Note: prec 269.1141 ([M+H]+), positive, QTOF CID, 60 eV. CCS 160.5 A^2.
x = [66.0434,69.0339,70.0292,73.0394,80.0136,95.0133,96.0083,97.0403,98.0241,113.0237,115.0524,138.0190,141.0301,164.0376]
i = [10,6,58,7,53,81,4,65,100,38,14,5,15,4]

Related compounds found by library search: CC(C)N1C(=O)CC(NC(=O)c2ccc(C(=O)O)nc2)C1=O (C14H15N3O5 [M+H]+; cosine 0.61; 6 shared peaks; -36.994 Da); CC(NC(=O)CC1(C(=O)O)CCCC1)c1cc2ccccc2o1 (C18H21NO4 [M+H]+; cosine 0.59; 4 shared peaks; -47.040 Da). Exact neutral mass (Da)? 268.1059. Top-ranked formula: C12H16N2O5. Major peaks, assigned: 98.0241 C4H4NO2+, 97.0403 C4H5N2O+, 95.0133 C5H3O2+. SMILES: CC(C)N1C(=O)CC(NC(=O)C2(C(=O)O)CC2)C1=O.
